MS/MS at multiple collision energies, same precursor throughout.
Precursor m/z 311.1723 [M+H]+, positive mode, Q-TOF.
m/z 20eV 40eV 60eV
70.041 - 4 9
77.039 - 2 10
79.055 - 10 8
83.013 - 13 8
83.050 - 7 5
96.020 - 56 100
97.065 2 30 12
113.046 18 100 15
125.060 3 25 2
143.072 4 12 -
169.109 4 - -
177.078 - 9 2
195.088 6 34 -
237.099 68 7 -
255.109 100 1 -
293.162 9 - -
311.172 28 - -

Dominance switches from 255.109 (C10H15N4O4+) to 96.020 (C3H2N3O+) across the collision energy range.
Assigned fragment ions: 255.109 C10H15N4O4+, 237.099 C10H13N4O3+, 195.088 C8H11N4O2+, 143.072 C7H11O3+, 125.060 C7H9O2+, 113.046 C3H5N4O+, 97.065 C6H9O+, 96.020 C3H2N3O+
Proposed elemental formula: C14H22N4O4
Which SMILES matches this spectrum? CC(C)(C)n1cnc(C(=O)NC2(CC(=O)O)CCCOC2)n1
Identify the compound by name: 2-[3-(1-tert-butyl-1H-1,2,4-triazole-3-amido)oxan-3-yl]acetic acid
